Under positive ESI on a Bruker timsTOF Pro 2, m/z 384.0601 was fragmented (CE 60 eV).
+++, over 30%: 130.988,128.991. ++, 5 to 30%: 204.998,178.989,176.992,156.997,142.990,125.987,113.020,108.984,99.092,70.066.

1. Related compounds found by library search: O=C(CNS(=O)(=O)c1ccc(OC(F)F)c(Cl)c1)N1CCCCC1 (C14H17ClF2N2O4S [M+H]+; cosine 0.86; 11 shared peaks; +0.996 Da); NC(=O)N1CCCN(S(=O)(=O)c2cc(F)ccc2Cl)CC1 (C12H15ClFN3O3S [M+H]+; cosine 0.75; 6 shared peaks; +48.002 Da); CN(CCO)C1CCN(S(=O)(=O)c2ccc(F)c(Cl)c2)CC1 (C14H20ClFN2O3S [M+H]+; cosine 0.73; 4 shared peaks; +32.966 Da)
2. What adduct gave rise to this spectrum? [M+H]+
3. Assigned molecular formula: C13H16ClF2N3O4S
4. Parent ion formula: C13H17ClF2N3O4S+
5. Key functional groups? sulfonamide, urea, benzene ring, aryl chloride
6. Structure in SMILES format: NC(=O)N1CCCN(S(=O)(=O)c2ccc(OC(F)F)c(Cl)c2)CC1
